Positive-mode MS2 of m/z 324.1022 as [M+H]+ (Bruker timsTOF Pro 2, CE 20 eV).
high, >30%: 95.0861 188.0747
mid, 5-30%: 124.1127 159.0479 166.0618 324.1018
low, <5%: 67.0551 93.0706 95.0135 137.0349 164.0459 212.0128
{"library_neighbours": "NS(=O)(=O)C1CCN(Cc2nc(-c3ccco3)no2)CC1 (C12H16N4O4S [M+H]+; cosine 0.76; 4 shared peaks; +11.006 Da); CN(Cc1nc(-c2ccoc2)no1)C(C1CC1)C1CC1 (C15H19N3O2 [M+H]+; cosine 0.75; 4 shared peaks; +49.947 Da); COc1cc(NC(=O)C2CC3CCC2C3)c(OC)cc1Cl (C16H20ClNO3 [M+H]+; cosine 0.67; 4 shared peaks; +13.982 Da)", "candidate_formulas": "C14H17N3O4S (+2.9 ppm), C13H19ClFNO5 (+4.2 ppm), C10H21Cl2F2N3O2 (-9.2 ppm); 66 CHNOPSFCl formulas within 10 ppm", "formula": "C14H17N3O4S", "precursor_ion": "C14H18N3O4S+", "fragments": "188.0747 C8H14NO2S+; 159.0479 C7H11O2S+; 95.0861 C7H11+", "groups": "sulfonamide, furan", "smiles": "O=S(=O)(NCc1noc(-c2ccco2)n1)C1C2CCCCC21"}
